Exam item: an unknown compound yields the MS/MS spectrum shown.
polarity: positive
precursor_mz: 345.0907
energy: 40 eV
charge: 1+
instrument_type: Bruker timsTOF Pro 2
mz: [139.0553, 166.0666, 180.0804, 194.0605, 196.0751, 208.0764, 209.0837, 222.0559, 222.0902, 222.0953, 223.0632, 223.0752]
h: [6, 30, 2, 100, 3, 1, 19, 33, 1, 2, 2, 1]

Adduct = [M+H]+
Formula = C17H16N2O4S
Smiles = O=S(C)(=O)CCNC(=O)c1ccc2noc(-c3ccccc3)c2c1
Name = N-(2-methanesulfonylethyl)-3-phenyl-2,1-benzoxazole-5-carboxamide
